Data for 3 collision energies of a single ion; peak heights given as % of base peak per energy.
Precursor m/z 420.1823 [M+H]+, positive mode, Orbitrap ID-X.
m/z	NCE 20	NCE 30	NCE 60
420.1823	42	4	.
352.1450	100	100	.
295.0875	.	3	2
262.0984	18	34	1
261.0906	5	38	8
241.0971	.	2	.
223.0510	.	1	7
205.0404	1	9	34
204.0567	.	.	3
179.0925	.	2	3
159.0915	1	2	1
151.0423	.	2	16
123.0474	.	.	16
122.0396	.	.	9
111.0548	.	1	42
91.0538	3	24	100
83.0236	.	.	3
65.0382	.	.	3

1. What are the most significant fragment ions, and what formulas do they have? 262.0984 C13H13FN3O2+; 205.0404 C10H6FN2O2+; 91.0538 C7H7+
2. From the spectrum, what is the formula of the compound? C23H22FN5O2
3. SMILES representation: O=C(NCCCn1ccnc1)c1nn(-c2ccc(F)cc2)cc1OCc1ccccc1
